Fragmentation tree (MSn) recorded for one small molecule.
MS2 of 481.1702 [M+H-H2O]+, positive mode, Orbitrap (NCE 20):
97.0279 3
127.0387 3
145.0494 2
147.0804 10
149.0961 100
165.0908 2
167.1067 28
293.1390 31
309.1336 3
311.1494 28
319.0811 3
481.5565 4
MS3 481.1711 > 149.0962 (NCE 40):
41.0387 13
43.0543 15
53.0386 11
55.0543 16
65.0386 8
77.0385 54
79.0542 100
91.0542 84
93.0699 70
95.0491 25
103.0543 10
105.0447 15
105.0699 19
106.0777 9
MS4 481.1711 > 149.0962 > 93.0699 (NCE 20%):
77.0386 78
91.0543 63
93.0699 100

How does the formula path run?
C23H29O11+ -(C13H16O10)-> C10H13O+ -(C3H4O)-> C7H9+
1. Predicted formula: C23H30O12
2. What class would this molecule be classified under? Tannins / Hydrolyzable tannins
3. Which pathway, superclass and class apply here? Shikimates and Phenylpropanoids; Phenolic acids (C6-C1); Gallotannins
4. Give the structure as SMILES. CC(C)(O)C1CC=C(C(=O)OCC2OC(Oc3cc(C(=O)O)cc(O)c3O)C(O)C(O)C2O)CC1
5. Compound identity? cypellocarpin A
